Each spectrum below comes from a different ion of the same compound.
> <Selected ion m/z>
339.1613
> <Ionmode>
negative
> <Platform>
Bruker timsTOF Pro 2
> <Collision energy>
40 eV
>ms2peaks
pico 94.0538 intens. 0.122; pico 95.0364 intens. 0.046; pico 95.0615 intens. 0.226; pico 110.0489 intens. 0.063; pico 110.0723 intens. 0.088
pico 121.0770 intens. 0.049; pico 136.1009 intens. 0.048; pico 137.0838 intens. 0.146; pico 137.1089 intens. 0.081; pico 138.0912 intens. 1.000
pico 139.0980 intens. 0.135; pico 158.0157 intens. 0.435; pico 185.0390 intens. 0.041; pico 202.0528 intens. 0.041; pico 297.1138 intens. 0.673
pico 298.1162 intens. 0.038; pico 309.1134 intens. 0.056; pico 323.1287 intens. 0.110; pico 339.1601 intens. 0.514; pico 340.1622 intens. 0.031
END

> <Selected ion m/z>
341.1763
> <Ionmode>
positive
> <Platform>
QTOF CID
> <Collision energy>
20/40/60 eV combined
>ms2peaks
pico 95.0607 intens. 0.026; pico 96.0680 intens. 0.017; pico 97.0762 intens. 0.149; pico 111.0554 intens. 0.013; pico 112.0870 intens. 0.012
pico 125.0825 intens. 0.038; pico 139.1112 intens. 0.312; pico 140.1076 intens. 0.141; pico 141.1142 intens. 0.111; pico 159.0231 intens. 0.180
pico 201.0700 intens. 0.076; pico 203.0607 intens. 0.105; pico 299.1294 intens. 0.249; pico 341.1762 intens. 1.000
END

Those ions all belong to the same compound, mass 340.1686 from 339.1613 as [M-H]-; 340.1690 from 341.1763 as [M+H]+.
Neutral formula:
C14H24N6O2S
Major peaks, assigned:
from the [M+H]+ precursor, 299.1294 C11H19N6O2S+; 201.0700 C8H13N2O2S+; 141.1142 C6H13N4+; 125.0825 C5H9N4+; 97.0762 C5H9N2+
Compound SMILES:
Cc1nn(C(C)C)c(C)c1S(=O)(=O)Nc1nc(C(C)C)nn1C
